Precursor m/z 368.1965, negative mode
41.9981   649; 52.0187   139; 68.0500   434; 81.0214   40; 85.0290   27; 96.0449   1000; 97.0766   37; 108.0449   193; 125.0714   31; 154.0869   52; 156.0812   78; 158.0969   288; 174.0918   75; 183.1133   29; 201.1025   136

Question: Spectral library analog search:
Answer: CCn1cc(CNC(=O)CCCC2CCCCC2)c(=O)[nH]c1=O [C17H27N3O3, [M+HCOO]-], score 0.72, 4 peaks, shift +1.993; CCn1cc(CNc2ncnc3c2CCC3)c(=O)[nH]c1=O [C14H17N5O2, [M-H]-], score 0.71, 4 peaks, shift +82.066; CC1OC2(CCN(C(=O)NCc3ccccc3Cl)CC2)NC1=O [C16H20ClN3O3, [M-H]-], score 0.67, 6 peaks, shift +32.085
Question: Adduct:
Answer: [M-H]-
Question: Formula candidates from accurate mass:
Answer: C21H30ClF2N (+0.8 ppm), C21H27N3O3 (-4.0 ppm), C12H29FN7O3P (-4.3 ppm), C13H29ClFN7O2 (-4.7 ppm); 23 CHNOPSFCl formulas within 5 ppm
Question: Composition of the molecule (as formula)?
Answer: C21H27N3O3
Question: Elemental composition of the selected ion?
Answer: C21H26N3O3-
Question: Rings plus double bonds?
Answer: 10
Question: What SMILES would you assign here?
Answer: CCc1cccc2c(CC(=O)N3CCC4(CC3)NC(=O)C(CC)O4)c[nH]c12
Question: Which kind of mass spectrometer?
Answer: Orbitrap ID-X
Question: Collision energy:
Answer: 60% (normalized)
